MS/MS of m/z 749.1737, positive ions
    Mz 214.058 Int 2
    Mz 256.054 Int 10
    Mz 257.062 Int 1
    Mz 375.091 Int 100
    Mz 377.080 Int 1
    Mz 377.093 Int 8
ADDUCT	[2M+H]+
NEUTRAL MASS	374.0837
FORMULA	C20H14N4O2S
SMILES	N#Cc1ccc(OCC(=O)Nc2ccc(-c3cn4ccsc4n3)cc2)cc1
INSTRUMENT	Bruker timsTOF Pro 2
COLLISION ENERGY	stepped 20/40/60 eV
CCS	258.1
